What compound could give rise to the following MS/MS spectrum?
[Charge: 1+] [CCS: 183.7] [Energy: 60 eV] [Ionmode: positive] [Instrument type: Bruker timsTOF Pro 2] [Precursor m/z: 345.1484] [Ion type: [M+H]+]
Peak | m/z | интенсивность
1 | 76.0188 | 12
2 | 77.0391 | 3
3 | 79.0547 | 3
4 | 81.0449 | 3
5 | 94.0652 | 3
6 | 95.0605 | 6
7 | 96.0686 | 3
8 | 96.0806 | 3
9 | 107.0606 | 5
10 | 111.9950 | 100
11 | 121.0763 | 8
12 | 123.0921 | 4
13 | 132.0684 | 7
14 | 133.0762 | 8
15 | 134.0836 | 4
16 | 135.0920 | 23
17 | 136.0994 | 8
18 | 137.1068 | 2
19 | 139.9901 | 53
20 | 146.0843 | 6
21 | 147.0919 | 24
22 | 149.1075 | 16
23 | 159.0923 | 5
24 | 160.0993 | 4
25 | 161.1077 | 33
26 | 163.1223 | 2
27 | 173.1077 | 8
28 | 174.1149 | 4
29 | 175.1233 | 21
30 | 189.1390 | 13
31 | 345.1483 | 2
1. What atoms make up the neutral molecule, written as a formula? C18H21ClN4O
2. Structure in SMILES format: O=C(c1cncc(Cl)c1)N1CCCC(c2ncc3n2CCCC3)C1
